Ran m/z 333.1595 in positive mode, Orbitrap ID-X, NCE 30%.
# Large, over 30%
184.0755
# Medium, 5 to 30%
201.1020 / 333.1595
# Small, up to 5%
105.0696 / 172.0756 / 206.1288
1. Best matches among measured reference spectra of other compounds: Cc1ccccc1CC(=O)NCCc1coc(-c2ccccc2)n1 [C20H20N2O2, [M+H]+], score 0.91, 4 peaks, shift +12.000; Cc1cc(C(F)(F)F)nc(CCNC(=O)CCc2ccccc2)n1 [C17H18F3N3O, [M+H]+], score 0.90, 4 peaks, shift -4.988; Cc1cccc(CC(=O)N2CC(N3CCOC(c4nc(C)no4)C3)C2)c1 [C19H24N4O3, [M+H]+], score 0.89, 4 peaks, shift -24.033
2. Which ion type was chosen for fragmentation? [M+H]+
3. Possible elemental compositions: C21H20N2O2 (-0.8 ppm), C10H25FN4O5S (-2.2 ppm), C14H20N8S (-2.8 ppm), C16H20F4N2O (+3.2 ppm), C10H22F2N4O6 (+4.5 ppm); 24 CHNOPSFCl formulas within 5 ppm
4. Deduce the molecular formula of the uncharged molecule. C21H20N2O2
5. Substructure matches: amide; benzene ring; pyridine
6. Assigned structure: c1ccc(CNC(=O)Cc2cccc(C)c2)cc1Oc1ccccn1
7. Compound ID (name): 2-(3-methylphenyl)-N-{[3-(pyridin-2-yloxy)phenyl]methyl}acetamide
